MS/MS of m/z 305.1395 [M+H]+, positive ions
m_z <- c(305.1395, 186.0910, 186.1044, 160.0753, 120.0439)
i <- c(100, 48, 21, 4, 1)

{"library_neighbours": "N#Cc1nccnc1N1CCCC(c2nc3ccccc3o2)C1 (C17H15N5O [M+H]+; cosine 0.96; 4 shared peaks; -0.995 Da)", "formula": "C18H16N4O", "smiles": "N#Cc1ccc(N2CCCC(c3nc4ccccc4o3)C2)nc1", "name": "6-[3-(1,3-Benzoxazol-2-yl)piperidin-1-yl]pyridine-3-carbonitrile", "instrument": "Orbitrap ID-X", "collision_energy": "NCE 20%"}
